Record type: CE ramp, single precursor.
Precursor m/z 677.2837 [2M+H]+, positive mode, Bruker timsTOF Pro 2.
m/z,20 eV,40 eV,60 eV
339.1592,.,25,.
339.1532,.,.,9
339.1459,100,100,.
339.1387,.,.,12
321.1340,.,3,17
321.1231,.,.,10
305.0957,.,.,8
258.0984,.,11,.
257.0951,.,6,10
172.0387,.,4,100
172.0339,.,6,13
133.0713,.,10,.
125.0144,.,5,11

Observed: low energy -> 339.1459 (C18H19N4O3+) base peak; high energy -> 172.0387 (C10H6NO2+) base peak.
- Which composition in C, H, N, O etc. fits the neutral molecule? C18H18N4O3
- Propose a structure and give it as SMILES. Cn1nccc1C1OCCC1NC(=O)c1cc(O)nc2ccccc12
- Name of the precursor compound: 2-hydroxy-N-[(2S,3S)-2-(1-methyl-1H-pyrazol-5-yl)oxolan-3-yl]quinoline-4-carboxamide
